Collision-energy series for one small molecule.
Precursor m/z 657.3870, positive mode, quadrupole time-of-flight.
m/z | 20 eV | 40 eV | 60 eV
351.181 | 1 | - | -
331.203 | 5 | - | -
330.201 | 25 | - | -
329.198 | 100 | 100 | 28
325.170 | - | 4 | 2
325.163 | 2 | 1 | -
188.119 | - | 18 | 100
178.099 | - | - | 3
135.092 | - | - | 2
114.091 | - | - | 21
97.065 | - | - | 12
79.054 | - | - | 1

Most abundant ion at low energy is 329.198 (C18H25N4O2+); at high energy it is 188.119 (C11H14N3+).
ADDUCT	[2M+H]+
FORMULA	C18H24N4O2
SMILES	Cc1cc(C)n(-c2cccc(NC(=O)C(N)C3CCOCC3)c2)n1
